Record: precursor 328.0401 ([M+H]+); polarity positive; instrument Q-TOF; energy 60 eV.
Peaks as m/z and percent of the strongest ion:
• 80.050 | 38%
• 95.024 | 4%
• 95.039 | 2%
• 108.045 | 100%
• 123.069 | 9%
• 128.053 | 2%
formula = C14H14ClNO4S
smiles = c1ccc(OC)c(NS(=O)(=O)c2cc(Cl)ccc2OC)c1
name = 5-chloro-2-methoxy-N-(2-methoxyphenyl)benzene-1-sulfonamide
